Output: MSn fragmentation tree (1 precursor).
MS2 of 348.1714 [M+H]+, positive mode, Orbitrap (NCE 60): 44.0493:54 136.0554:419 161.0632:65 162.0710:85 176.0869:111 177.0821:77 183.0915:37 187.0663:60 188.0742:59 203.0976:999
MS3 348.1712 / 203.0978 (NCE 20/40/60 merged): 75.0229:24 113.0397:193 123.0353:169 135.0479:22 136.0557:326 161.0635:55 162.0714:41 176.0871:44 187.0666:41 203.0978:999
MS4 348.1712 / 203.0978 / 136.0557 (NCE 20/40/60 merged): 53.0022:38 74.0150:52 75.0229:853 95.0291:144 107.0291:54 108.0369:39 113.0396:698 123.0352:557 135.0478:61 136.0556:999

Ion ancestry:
C18H23FN3O3+, minus C6H11NO3 gives C12H12FN2+
Chemical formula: C18H22FN3O3
Predicted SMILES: C1COCCC1(O)C(=O)NC(C)c1cnn(-c2ccc(F)cc2)c1C
